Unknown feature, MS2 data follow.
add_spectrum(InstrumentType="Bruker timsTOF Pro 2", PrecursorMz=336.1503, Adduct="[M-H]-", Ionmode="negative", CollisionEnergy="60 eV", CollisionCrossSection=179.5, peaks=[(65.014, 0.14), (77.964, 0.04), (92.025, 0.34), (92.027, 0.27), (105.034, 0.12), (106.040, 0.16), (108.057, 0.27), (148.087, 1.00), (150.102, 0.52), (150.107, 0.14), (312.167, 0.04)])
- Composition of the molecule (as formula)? C15H23N5O2S
- Name: N-(4-butylpyrimidin-2-yl)-1-ethyl-3,5-dimethyl-1H-pyrazole-4-sulfonamide
- Tentative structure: CCCCc1ccnc(NS(=O)(=O)c2c(C)nn(CC)c2C)n1
